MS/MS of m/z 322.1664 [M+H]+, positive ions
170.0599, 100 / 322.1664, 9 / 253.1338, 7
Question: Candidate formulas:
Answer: C18H19N5O (+0.5 ppm), C14H24FNO6 (+1.1 ppm), C10H23N7O3S (+2.5 ppm), C17H23NO5 (+4.7 ppm); 13 CHNOPSFCl formulas within 5 ppm
Question: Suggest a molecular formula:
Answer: C18H19N5O
Question: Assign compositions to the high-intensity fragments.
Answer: 253.1338 C16H17N2O+, 170.0599 C11H8NO+
Question: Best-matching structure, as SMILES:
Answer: O=C(c1ccc(-n2cccc2)cc1)N1CCCC1Cn1nccn1
Question: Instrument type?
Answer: Orbitrap ID-X
Question: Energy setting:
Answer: NCE 20%
